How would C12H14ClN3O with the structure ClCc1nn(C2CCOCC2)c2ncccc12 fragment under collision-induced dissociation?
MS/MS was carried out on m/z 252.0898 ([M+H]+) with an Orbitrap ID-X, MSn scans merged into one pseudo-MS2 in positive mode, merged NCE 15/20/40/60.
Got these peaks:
    168.032: 100.0 (C7H7ClN3+)
    133.063: 50.8 (C7H7N3+)
    132.055: 21.7 (C7H6N3+)
    104.049: 18.9
    79.042: 10.8
    51.023: 8.5 (C4H3+)
    78.034: 5.5
    77.038: 3.8
    96.044: 3.7
    105.045: 3.1
    104.037: 2.7
    52.031: 2.6 (C4H4+)
